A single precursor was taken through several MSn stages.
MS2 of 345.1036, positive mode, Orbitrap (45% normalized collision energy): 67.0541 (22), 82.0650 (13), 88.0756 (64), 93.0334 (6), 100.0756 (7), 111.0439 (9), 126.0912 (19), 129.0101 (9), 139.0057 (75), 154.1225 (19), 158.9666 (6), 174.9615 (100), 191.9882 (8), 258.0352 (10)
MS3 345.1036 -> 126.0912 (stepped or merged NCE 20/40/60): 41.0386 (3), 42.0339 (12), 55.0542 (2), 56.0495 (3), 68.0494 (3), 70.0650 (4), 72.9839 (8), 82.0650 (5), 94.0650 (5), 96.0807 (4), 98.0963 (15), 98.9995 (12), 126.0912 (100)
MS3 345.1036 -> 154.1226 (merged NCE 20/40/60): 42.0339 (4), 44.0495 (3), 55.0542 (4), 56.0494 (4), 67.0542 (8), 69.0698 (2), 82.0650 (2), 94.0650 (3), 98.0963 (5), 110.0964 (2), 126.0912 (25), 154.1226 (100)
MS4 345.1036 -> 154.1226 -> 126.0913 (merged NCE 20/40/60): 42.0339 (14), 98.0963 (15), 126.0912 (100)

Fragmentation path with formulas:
C15H22ClN2O3S+ -(C8H10ClNO2S)-> C7H12NO+
C15H22ClN2O3S+ -(C6H6ClNO2S)-> C9H16NO+ -(C2H4)-> C7H12NO+
1. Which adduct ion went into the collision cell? [M+H]+
2. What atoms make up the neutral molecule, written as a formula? C15H21ClN2O3S
3. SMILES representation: O=S(=O)(NCC1(N2CCOCC2)CCC1)c1ccccc1Cl
